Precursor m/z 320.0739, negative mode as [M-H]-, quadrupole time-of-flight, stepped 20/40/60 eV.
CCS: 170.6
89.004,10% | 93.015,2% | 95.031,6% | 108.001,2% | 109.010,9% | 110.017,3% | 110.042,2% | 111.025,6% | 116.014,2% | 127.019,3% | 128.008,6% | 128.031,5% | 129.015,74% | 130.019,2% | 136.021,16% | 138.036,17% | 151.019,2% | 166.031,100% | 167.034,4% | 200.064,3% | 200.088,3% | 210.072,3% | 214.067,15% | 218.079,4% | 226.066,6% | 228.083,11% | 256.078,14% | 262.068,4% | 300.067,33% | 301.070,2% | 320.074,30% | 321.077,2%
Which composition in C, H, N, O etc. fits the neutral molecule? C16H13F2NO4. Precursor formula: C16H12F2NO4-. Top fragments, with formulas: 300.067 C16H11FNO4-, 256.078 C15H11FNO2-, 228.083 C14H11FNO-, 166.031 C8H5FNO2-, 138.036 C7H5FNO-, 136.021 C7H3FNO-, 109.010 C6H2FO-, 89.004 C6HO-. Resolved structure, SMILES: O=C(O)c1cccc(CNC(=O)COc2ccc(F)cc2F)c1. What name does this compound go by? 3-{[2-(2,4-difluorophenoxy)acetamido]methyl}benzoic acid.
